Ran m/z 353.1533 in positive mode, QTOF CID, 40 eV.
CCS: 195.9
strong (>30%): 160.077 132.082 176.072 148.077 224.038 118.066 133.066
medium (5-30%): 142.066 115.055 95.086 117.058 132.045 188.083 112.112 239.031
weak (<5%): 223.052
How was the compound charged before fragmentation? [M+H]+
From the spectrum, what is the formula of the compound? C17H24N2O4S
Propose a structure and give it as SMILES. CC1(C)COC(CNS(=O)(=O)c2ccc3c(c2)CCCC(=O)N3)C1
